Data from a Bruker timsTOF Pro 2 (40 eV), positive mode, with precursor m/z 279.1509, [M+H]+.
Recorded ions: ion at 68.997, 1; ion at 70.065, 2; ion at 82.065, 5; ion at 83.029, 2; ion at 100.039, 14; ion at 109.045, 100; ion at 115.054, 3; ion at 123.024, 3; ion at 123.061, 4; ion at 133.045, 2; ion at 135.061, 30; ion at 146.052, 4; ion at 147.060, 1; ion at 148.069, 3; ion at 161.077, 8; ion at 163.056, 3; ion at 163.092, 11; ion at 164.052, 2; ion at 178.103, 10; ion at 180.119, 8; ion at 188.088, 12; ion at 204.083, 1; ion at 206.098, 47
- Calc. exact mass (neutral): 278.1431
- Which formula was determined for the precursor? C15H20FN2O2+
- Exercise: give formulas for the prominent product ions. 206.098 C12H13FNO+; 188.088 C12H11FN+; 135.061 C9H8F+; 109.045 C7H6F+; 100.039 C4H6NO2+
- Formula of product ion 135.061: C9H8F+
- Proposed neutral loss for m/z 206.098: C3H7NO
- Do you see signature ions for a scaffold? 109.045 = fluorobenzyl
- Formula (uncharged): C15H19FN2O2
- How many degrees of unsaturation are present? 7
- Substructure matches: amide, benzene ring, pyrrolidine, aryl fluoride
- Which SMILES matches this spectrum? CNC(=O)CC(=O)N1CCCC1Cc1ccc(F)cc1
- What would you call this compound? 3-{2-[(4-fluorophenyl)methyl]pyrrolidin-1-yl}-N-methyl-3-oxopropanamide
